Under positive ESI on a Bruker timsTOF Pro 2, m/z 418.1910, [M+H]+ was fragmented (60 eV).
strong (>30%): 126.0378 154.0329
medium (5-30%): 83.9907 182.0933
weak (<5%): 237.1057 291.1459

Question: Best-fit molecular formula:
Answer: C20H27N5O3S
Question: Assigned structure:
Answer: CC(C)c1ncc(C(=O)N2CCCC(n3ncc(N4CCOCC4)cc3=O)C2)s1
